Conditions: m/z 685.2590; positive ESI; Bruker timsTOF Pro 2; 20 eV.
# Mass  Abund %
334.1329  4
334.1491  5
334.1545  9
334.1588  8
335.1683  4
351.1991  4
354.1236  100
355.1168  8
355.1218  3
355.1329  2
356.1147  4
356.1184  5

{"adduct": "[2M+Na]+", "formula": "C17H21N3O2S"}
